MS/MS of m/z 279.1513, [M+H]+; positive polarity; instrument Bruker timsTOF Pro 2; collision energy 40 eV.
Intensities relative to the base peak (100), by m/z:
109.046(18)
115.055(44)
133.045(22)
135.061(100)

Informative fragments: 109.046 = fluorobenzyl. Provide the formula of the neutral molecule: C15H19FN2O2. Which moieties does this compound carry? amide; tertiary amine; benzene ring; morpholine; aryl fluoride. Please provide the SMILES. CC1OCCN(CC=Cc2ccc(F)cc2)C1C(N)=O. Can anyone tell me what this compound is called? (2R,3S)-4-[3-(4-fluorophenyl)prop-2-en-1-yl]-2-methylmorpholine-3-carboxamide.
